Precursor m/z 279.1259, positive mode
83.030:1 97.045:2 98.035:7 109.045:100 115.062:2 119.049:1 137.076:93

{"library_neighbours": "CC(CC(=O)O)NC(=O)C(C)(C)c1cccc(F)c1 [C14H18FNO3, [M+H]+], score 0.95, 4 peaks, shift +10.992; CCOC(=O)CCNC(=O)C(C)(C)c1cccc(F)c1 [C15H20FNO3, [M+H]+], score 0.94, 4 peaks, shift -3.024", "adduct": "[M+H]+", "neutral_mass": "278.1179", "candidate_formulas": "C13H15FN4O2 (+2.6 ppm), C13H23FOS2 (+4.3 ppm), C10H19ClF4N2 (+4.8 ppm); 21 CHNOPSFCl formulas within 10 ppm", "formula": "C13H15FN4O2", "fragments": "137.076 C9H10F+, 109.045 C7H6F+, 98.035 C3H4N3O+", "groups": "amide; benzene ring; aryl fluoride", "smiles": "CC(C)(C(=O)NCc1n[nH]c(=O)[nH]1)c1ccc(F)cc1", "instrument": "Bruker timsTOF Pro 2", "collision_energy": "40 eV", "ccs": "167.9"}
